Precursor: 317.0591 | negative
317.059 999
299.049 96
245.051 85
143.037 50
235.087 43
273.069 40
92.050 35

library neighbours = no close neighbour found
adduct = [M-H]-
candidate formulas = C16H7FN6O (-0.5 ppm), C18H10F4O (-1.3 ppm), C7H13ClF2N6O4 (+2.8 ppm), C15H14N2O4S (-3.3 ppm); 38 CHNOPSFCl formulas within 5 ppm
formula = C15H14N2O4S
fragments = 299.049 C15H11N2O3S-; 273.069 C14H13N2O2S-; 92.050 C6H6N-
neutral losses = H2O (water) to 299.049
rdbe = 10
class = Cinnamic acids and derivatives
smiles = O=C(C=Cc1cccc(S(=O)(=O)Nc2ccccc2)c1)NO
name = Belinostat
instrument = Orbitrap ID-X
collision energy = 20% (normalized)
